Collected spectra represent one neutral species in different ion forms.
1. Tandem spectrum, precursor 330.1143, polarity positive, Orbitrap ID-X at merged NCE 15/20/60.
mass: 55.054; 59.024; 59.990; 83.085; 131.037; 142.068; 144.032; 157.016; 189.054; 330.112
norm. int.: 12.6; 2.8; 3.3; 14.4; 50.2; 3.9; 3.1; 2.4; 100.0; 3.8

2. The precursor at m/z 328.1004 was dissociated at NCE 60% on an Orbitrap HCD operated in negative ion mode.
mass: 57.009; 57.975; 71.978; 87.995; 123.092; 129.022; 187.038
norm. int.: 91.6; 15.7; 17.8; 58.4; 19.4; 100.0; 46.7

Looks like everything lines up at 329.1070 from 330.1143 as [M+H]+; 329.1077 from 328.1004 as [M-H]- neutral.
{"formula": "C13H20ClN5OS", "fragments": "from the [M-H]- precursor, 187.038 C6H8ClN4O-; 129.022 C5H6ClN2-; 71.978 CN2S-; 57.975 CNS-; 57.009 CHN2O-", "smiles": "Cc1nn(C)c(C(=O)NNC(=S)NC2CCCCC2)c1Cl"}
